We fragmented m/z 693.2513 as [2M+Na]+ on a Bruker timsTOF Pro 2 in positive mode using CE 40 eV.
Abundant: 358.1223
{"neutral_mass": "335.1304", "formula": "C16H21N3O3S", "groups": "amide; benzene ring; alkyne", "smiles": "C#CCCCC(=O)Nc1ccc(C(=O)N=S(C)(=O)N(C)C)cc1", "name": "N-[(dimethylamino)(methyl)oxo-lambda6-sulfanylidene]-4-(hex-5-ynamido)benzamide"}
